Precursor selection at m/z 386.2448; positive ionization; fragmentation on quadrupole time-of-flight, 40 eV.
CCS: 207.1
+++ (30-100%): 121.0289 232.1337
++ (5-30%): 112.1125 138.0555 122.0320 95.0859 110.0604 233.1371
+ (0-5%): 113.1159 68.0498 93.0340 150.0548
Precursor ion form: [M+H]+. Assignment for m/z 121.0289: C7H5O2+. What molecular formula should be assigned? C22H31N3O3. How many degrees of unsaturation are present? 9. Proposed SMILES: Cc1noc(C)c1COc1ccc(C(=O)NCC2(N(C)C)CCCCC2)cc1. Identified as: 4-[(3,5-dimethyl-1,2-oxazol-4-yl)methoxy]-N-{[1-(dimethylamino)cyclohexyl]methyl}benzamide.
